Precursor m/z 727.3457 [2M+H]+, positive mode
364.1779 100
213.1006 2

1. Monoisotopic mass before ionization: 363.1695
2. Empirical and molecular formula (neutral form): C20H21N5O2
3. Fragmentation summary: 364.1779 C20H22N5O2+
4. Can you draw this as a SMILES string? N#Cc1ccccc1C(=O)N1CCCC(n2ncc(N3CCC3)cc2=O)C1
5. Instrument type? Bruker timsTOF Pro 2
6. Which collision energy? 40 eV
7. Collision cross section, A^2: 260.7
